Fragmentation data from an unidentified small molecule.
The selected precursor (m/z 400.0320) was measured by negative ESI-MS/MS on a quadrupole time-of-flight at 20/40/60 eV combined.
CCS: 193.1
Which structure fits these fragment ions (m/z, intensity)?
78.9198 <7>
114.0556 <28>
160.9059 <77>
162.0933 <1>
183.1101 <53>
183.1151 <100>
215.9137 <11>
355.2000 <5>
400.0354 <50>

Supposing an [M-H]- ion, M works out to 400.0320 + 1.0073 = 401.0393 Da.
The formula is C15H20BrN3O3S (-4.0 ppm, RDBE 7).
Interpretation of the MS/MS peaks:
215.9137 C6H3BrNOS-, loss of C9H16N2O2
183.1151 C9H15N2O2-, loss of C6H4BrNOS
160.9059 C4H2BrS-, loss of C11H17N3O3
114.0556 C5H8NO2-, loss of C10H11BrN2OS
78.9198 Br-, loss of C15H19N3O3S; bromide
Formula C15H20BrN3O3S - structure O=C(NCc1cc(Br)cs1)N1CCN(C(=O)C2CCCO2)CC1.
